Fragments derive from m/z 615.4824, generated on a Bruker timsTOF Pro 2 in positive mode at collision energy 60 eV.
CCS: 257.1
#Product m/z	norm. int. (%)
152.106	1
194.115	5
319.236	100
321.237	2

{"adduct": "[2M+Na]+", "neutral_mass": "296.2464", "formula": "C17H32N2O2", "fragments": "319.236 C17H32N2NaO2+; 194.115 C9H17NNaO2+", "smiles": "CC(C)CC(CCO)CNC(=O)N1CCC2CCCCC21"}
